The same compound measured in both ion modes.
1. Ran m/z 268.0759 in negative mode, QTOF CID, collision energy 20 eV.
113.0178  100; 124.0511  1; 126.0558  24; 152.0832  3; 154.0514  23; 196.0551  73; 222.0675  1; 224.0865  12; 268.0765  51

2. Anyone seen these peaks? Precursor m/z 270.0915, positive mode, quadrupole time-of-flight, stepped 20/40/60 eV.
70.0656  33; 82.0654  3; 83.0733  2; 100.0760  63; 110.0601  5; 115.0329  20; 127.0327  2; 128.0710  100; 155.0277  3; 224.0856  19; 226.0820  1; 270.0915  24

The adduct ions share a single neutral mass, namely 269.0832 from 268.0759 as [M-H]-; 269.0842 from 270.0915 as [M+H]+.
Give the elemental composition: C11H15N3O3S. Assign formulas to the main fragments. from the [M+H]+ precursor, 224.0856 C10H14N3OS+; 128.0710 C6H10NO2+; 115.0329 C4H7N2S+; 100.0760 C5H10NO+; 70.0656 C4H8N+. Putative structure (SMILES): Cc1csc(NC(=O)CN2CCCC2C(=O)O)n1.
